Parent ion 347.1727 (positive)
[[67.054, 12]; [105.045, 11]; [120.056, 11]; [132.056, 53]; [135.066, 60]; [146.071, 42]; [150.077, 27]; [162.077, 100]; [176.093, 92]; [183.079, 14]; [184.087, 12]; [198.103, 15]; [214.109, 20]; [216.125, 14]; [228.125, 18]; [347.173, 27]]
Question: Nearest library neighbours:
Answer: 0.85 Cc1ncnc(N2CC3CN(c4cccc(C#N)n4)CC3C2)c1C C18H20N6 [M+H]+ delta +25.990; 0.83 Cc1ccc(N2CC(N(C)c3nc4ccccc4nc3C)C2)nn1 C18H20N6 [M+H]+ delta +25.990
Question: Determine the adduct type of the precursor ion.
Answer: [M+H]+
Question: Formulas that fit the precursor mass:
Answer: C18H18N8 (-0.1 ppm), C10H22N10O2S (+1.8 ppm), C11H24F2N4O6 (-2.8 ppm), C17H22F4N2O (-4.1 ppm); 26 CHNOPSFCl formulas within 5 ppm
Question: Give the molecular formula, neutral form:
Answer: C18H18N8
Question: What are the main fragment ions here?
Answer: 176.093 C8H10N5+, 162.077 C7H8N5+, 135.066 C6H7N4+
Question: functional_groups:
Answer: nitrile, pyridine, pyrrolidine, imidazole, pyrimidine
Question: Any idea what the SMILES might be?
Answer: Cn1cnc2c(N3CC4CN(c5ncccc5C#N)CC4C3)ncnc21
Question: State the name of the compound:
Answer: 2-[5-(9-methyl-9H-purin-6-yl)-octahydropyrrolo[3,4-c]pyrrol-2-yl]pyridine-3-carbonitrile
Question: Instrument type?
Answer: Orbitrap ID-X
Question: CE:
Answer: NCE 60
